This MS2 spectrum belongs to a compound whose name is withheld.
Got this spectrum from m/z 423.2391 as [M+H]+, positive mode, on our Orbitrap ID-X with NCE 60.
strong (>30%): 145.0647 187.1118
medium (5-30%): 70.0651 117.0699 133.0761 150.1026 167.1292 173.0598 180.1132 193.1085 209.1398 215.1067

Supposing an [M+H]+ ion, M works out to 423.2391 - 1.0073 = 422.2318 Da.
Candidate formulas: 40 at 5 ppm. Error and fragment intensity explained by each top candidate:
C24H30N4O3 +0.1 ppm, 100%
C19H31ClN8O +2.1 ppm, 100%
C18H31N8O2P +2.5 ppm, 100%
C21H31FN4O4 -2.6 ppm, 100%
Equal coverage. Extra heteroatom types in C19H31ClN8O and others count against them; C24H30N4O3 stands (+0.1 ppm, RDBE 12).
Major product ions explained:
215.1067 C14H15O2+, loss of C10H16N4O
209.1398 C10H17N4O+, loss of C14H14O2
187.1118 C13H15O+, loss of C11H16N4O2
173.0598 C11H9O2+, loss of C13H22N4O
167.1292 C8H15N4+, loss of C16H16O3
145.0647 C10H9O+, loss of C14H22N4O2
117.0699 C9H9+, loss of C15H22N4O3
With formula C24H30N4O3, the structure that explains the spectrum is CC(=O)Nc1cn[nH]c1C1CCCN(C(=O)Cc2coc3cc(C)c(C(C)C)cc23)C1.
The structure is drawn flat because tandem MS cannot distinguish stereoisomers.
